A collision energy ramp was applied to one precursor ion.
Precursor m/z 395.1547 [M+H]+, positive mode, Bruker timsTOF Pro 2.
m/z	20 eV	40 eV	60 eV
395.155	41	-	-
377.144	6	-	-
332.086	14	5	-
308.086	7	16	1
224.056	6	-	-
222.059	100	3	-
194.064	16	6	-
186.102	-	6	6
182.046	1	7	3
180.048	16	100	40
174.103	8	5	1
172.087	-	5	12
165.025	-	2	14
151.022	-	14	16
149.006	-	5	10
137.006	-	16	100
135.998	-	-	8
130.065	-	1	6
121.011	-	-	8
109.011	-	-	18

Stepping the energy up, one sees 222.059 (C11H12NO2S+) lose its lead to 137.006 (C7H5OS+).
{"fragments": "332.086 C19H14N3OS+, 308.086 C17H14N3OS+, 222.059 C11H12NO2S+, 194.064 C10H12NOS+, 180.048 C9H10NOS+, 172.087 C10H10N3+, 151.022 C8H7OS+, 137.006 C7H5OS+", "formula": "C21H22N4O2S", "smiles": "Cc1cn(-c2ccccc2)nc1NC(=O)c1ccccc1SCC(=O)N(C)C"}
